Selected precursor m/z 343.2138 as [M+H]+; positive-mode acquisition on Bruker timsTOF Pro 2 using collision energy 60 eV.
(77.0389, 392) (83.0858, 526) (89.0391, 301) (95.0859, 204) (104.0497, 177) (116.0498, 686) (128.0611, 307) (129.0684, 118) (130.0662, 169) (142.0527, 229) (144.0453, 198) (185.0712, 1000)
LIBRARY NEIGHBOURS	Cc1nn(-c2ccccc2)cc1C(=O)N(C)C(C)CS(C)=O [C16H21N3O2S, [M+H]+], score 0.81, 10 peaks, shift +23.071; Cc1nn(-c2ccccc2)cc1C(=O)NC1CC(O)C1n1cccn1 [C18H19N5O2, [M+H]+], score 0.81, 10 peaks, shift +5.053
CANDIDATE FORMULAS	C14H29F3N4S (+0.1 ppm), C19H26N4O2 (+2.8 ppm), C14H27ClN8 (+5.3 ppm), C12H31FN6S2 (+8.6 ppm); 33 CHNOPSFCl formulas within 10 ppm
FORMULA	C19H26N4O2
FRAGMENTS	185.0712 C11H9N2O+; 142.0527 C9H6N2+; 116.0498 C8H6N+; 83.0858 C6H11+; 77.0389 C6H5+
GROUPS	amide, nitrile, pyridine, piperidine
SMILES	CC(C)C1CCOC1C(=O)N1CCC(Nc2ccc(C#N)cn2)CC1
